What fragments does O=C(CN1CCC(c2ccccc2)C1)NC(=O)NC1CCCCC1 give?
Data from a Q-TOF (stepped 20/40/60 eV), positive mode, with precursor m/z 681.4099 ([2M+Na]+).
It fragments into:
- strong (>30%): 352.200
- medium (5-30%): 160.113, 253.096
- weak (<5%): 227.116
CCS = 278.1
